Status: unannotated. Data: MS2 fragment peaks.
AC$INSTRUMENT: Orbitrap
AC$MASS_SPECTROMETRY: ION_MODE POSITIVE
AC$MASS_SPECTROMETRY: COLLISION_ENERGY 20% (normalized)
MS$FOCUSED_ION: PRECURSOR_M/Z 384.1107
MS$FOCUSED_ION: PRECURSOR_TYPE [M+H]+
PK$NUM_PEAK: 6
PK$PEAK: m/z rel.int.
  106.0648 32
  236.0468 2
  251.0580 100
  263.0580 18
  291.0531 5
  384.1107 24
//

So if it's [M+H]+, the molecule itself is 384.1107 - 1.0073 = 383.1034 Da.
67 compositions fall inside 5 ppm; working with C20H18ClN3O3 (-0.6 ppm; RDBE 13).
Annotated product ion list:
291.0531 C14H12ClN2O3+, loss of C6H7N
263.0580 C13H12ClN2O2+, loss of C7H7NO
251.0580 C12H12ClN2O2+, loss of C8H7NO
106.0648 C7H8N+, loss of C13H11ClN2O3
Solution: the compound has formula C20H18ClN3O3 and SMILES C(=NNC(=O)CNc1ccccc1)c1ccc(-c2ccc(OC)c(Cl)c2)o1.
Stereo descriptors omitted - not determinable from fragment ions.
